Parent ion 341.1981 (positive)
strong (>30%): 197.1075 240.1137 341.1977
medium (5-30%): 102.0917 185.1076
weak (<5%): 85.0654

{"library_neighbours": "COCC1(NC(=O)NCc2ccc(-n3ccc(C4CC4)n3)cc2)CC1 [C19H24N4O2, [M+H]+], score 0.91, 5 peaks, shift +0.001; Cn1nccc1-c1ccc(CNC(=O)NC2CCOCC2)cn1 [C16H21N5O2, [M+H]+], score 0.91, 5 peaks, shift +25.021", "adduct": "[M+H]+", "neutral_mass": "340.1899", "candidate_formulas": "C14H27F3N4S (-0.1 ppm), C19H24N4O2 (+2.6 ppm), C11H29ClN8S (-4.8 ppm), C14H30FN2O4P (-5.6 ppm), C13H29ClN4O4 (+9.1 ppm); 37 CHNOPSFCl formulas within 10 ppm", "formula": "C19H24N4O2", "fragments": "240.1137 C14H14N3O+, 197.1075 C13H13N2+, 185.1076 C12H13N2+", "smiles": "O=C(NCc1ccc(-n2ccc(C3CC3)n2)cc1)NC1CCCOC1", "instrument": "Bruker timsTOF Pro 2", "collision_energy": "20 eV", "ccs": "179.1"}
